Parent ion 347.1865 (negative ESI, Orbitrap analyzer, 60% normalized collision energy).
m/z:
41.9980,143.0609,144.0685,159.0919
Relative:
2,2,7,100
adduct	[M-H]-
neutral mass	348.1950
formula	C21H24N4O
fragments	159.0919 C10H11N2-; 144.0685 C9H8N2-
groups	urea, benzene ring, imidazole
smiles	Cc1ccc(NC(=O)N2CC(n3c(C(C)C)nc4ccccc43)C2)cc1
